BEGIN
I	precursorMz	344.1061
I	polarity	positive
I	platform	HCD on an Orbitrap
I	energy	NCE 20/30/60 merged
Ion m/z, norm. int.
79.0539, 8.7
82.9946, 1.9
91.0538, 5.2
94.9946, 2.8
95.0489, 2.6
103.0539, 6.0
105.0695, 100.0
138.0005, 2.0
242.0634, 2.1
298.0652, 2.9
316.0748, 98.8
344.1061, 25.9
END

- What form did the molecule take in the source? [M+H]+
- Mass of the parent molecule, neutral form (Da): 343.0991
- Give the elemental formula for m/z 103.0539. C8H7+
- Best-fit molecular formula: C17H17N3O3S
- RDB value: 11
- Best-matching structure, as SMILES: CCOC(=O)c1sc(C)c2c(=O)n(CCc3ccccc3)nnc12
